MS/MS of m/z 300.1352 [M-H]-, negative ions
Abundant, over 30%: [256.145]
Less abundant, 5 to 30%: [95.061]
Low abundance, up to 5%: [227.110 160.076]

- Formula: C16H19N3O3
- Identify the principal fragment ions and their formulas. 256.145 C15H18N3O-; 95.061 C5H7N2-
- Output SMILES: CCC(NC(=O)c1cn(C)nc1C)(C(=O)O)c1ccccc1
- Which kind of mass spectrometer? Bruker timsTOF Pro 2
- Collision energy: 20/40 eV combined
- CCS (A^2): 188.8
